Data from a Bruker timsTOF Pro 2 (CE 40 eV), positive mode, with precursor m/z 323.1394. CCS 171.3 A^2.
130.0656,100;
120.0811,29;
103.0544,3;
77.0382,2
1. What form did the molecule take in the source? [M+H]+
2. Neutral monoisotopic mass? 322.1317
3. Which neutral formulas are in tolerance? C11H20ClFN6O2 (+0.3 ppm), C19H18N2O3 (+1.2 ppm), C12H23N2O6P (+8.5 ppm); 47 CHNOPSFCl formulas within 10 ppm
4. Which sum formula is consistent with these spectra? C19H18N2O3
5. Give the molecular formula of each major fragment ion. 130.0656 C9H8N+; 120.0811 C8H10N+; 103.0544 C8H7+
6. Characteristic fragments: 130.0656 = indolylmethyl (quinolinium), 120.0811 = phenylalanine immonium
7. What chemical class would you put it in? Organic acids and derivatives / Carboxylic acids and derivatives
8. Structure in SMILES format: O=C(Cc1c[nH]c2ccccc12)NC(Cc1ccccc1)C(=O)O
9. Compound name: indole-3-acetyl-phenylalanine
